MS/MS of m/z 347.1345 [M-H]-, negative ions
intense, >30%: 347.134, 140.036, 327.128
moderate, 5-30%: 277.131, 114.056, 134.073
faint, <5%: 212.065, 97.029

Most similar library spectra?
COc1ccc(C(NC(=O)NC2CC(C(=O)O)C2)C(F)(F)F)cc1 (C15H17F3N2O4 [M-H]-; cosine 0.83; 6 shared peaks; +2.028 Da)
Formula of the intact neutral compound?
C14H19F3N4O3
Annotate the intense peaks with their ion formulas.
327.128 C14H17F2N4O3-; 277.131 C13H17N4O3-; 140.036 C6H6NO3-
Identify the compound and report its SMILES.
Cc1nn(C)c(C)c1C(NC(=O)NC1CC(C(=O)O)C1)C(F)(F)F
Instrument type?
Bruker timsTOF Pro 2
Energy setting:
stepped 20/40/60 eV
Collision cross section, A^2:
176.0
